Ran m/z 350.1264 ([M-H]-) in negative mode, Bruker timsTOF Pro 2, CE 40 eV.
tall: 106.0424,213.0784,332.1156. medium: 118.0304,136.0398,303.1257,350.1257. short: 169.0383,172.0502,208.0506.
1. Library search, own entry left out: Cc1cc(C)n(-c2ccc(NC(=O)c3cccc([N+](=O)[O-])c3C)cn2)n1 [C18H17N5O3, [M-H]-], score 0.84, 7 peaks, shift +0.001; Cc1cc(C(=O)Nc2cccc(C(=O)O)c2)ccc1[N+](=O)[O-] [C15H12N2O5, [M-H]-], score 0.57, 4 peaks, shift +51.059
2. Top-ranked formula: C18H17N5O3
3. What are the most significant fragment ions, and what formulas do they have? 332.1156 C18H14N5O2-, 303.1257 C18H15N4O-, 213.0784 C11H9N4O-, 208.0506 C12H6N3O-, 136.0398 C7H6NO2-, 118.0304 C7H4NO-
4. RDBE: 13
5. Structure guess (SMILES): Cc1cc(C)n(-c2ccc(NC(=O)c3ccc(C)c([N+](=O)[O-])c3)cn2)n1
6. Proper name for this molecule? N-[6-(3,5-dimethyl-1H-pyrazol-1-yl)pyridin-3-yl]-4-methyl-3-nitrobenzamide
